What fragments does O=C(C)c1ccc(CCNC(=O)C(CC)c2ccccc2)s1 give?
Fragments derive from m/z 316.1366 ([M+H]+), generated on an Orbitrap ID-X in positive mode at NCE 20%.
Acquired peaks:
153.037 (100)
164.107 (73)
119.085 (25)
274.126 (15)
170.063 (13)
128.053 (7)
141.037 (5)
91.054 (4)
